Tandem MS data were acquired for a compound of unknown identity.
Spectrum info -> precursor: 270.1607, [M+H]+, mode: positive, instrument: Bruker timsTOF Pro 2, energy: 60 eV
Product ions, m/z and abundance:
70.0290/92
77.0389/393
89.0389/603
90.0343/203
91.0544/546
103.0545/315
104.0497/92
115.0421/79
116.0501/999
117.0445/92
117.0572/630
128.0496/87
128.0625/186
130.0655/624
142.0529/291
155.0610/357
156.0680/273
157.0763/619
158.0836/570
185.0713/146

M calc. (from [M+H]+): 270.1607 - 1.0073 = 269.1534 Da
Mass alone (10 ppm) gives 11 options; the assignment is C16H19N3O, error +2.3 ppm, RDBE 9.
Major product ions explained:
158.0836 C10H10N2+, loss of C6H10NO
157.0763 C10H9N2+, loss of C6H11NO
130.0655 C9H8N+, loss of C7H12N2O
117.0572 C8H7N+, loss of C8H13N2O
116.0501 C8H6N+, loss of C8H14N2O
89.0389 C7H5+, loss of C9H15N3O
77.0389 C6H5+, loss of C10H15N3O; phenyl
Fragment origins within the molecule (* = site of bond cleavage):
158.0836 *c1ccc(-n2ccc(C)n2)cc1
157.0763 *c1ccc(-n2ccc(C)n2)cc1
77.0389 *c1ccc(*)cc1
The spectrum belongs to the C16H19N3O compound Cc1ccn(-c2ccc(C(=O)NC3CC(C)C3)cc2)n1.
